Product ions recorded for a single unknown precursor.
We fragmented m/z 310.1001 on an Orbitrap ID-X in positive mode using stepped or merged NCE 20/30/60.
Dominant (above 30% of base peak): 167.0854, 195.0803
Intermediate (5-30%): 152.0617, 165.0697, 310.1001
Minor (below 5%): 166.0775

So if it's [M+H]+, the molecule itself is 310.1001 - 1.0073 = 309.0928 Da.
Filtering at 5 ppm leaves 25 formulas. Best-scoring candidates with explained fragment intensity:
C14H13F2N3O3 +1.1 ppm, 100%
C17H15N3OS -2.5 ppm, 100%
C19H16ClNO +2.5 ppm, 100%
C11H14F3N3O4 -2.6 ppm, 100%
C17H15N3OS or C14H13F2N3O3? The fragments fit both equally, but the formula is C17H15N3OS (-2.5 ppm, RDBE 12).
Assigned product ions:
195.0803 C14H11O+, loss of C3H5N3S
167.0854 C13H11+, loss of C4H5N3OS
166.0775 C13H10+, loss of C4H6N3OS
165.0697 C13H9+, loss of C4H7N3OS
152.0617 C12H8+, loss of C5H8N3OS
What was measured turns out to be Cn1cnnc1SCc1ccc(C(=O)c2ccccc2)cc1, i.e. C17H15N3OS.
